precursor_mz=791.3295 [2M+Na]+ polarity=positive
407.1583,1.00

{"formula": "C21H24N2O5", "rdbe": "11", "instrument": "Bruker timsTOF Pro 2", "collision_energy": "40 eV", "ccs": "268.6"}
